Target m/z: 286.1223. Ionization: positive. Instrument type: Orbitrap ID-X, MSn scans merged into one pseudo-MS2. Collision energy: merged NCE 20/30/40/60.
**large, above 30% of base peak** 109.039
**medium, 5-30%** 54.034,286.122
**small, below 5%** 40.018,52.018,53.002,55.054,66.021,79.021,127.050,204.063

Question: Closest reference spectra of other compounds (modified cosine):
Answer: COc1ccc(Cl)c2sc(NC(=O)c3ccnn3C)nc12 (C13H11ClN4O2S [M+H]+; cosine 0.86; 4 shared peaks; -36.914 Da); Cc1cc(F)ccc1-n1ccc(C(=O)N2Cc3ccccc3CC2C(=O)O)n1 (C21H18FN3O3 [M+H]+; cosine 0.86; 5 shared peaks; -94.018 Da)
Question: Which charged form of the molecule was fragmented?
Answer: [M+H]+
Question: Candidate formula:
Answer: C12H19N3O3S
Question: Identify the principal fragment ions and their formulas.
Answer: 109.039 C5H5N2O+, 66.021 C3H2N2+, 54.034 C3H4N+
Question: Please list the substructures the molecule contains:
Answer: amide; sulfone; pyrazole
Question: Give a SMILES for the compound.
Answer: CCCN(C(=O)c1ccnn1C)C1CCS(=O)(=O)C1
